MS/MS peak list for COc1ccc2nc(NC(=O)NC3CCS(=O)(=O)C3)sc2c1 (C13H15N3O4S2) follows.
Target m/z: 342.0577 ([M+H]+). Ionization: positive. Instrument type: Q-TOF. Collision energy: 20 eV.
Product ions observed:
181.0437=16, 207.0231=100,
209.0202=6, 342.0579=21
